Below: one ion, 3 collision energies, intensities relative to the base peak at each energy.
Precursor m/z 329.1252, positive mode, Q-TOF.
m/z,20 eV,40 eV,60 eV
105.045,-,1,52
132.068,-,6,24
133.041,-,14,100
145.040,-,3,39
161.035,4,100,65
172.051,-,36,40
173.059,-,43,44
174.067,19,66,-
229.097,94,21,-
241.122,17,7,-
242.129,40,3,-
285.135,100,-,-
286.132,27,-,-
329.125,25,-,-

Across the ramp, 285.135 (C15H17N4O2+) is the base peak at the low end and 133.041 (C7H5N2O+) at the high end.
Q: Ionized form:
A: [M+H-NH3]+
Q: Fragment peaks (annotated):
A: 285.135 C15H17N4O2+; 242.129 C14H16N3O+; 229.097 C13H13N2O2+; 174.067 C9H8N3O+; 172.051 C9H6N3O+; 161.035 C8H5N2O2+; 145.040 C8H5N2O+; 133.041 C7H5N2O+
Q: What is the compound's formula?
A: C16H19N5O4
Q: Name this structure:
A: 2-[(1-cyclopentyl-2-oxo-2,3-dihydro-1H-1,3-benzodiazol-5-yl)formamido]propanediamide
Q: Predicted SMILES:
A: NC(=O)C(NC(=O)c1ccc2c(c1)[nH]c(=O)n2C1CCCC1)C(N)=O
